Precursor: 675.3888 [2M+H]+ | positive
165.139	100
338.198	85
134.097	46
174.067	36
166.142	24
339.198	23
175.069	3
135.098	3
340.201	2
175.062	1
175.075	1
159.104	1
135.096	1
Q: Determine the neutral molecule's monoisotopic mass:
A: 337.1903
Q: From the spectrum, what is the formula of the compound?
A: C19H23N5O
Q: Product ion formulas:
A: 338.198 C19H24N5O+; 174.067 C9H8N3O+; 165.139 C10H17N2+; 134.097 C9H12N+
Q: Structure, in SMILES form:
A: CN(Cc1cccc(N(C)C)c1)Cc1c(O)nnn1-c1ccccc1
Q: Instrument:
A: Bruker timsTOF Pro 2
Q: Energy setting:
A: 20/40/60 eV combined
Q: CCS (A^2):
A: 252.6
